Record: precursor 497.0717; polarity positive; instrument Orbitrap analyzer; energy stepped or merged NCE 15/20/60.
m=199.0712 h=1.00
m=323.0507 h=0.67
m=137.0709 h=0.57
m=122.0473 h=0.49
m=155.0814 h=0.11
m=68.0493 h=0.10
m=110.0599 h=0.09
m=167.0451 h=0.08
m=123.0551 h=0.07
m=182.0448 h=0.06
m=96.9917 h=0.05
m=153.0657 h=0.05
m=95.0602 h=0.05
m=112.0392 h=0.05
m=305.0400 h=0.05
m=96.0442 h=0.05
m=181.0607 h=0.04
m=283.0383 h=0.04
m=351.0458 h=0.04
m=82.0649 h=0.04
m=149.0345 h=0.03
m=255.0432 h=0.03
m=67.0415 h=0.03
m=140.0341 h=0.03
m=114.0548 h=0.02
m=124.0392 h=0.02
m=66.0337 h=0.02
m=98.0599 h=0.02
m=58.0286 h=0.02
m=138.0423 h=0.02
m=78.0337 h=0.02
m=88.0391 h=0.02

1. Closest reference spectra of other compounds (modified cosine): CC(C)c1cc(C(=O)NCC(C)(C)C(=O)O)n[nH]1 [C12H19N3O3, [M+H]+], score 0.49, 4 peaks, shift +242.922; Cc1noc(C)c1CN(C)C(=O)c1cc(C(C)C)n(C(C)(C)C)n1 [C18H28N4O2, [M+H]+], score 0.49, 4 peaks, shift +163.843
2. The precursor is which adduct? [M+H]+
3. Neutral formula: C15H18F2N6O7S2
4. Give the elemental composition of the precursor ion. C15H19F2N6O7S2+
5. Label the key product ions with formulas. 323.0507 C11H13F2N2O5S+; 305.0400 C11H11F2N2O4S+; 199.0712 C6H13F2N2OS+; 182.0448 C8H8NO4+; 167.0451 C7H7N2O3+; 112.0392 C5H6NO2+; 96.9917 C2H3F2S+; 96.0442 C5H6NO+
6. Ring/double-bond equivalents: 9
7. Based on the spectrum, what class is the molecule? Carboxylic acids and derivatives / Amino acids, peptides, and analogues
8. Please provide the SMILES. COC1(NC(=O)CSC(F)F)C(=O)N2C(C(=O)O)=C(CSc3nnnn3CCO)COC21
9. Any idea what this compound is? Flomoxef
